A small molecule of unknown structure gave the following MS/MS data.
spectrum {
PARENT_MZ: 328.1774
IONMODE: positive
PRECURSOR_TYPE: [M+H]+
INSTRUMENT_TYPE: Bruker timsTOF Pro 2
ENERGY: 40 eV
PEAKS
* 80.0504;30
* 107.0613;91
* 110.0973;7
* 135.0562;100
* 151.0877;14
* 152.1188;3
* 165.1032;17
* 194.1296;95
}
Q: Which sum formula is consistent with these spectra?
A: C17H21N5O2
Q: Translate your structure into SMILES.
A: Cc1nnc(C23CCCC2CN(C(=O)c2c[nH]nc2C2CC2)C3)o1
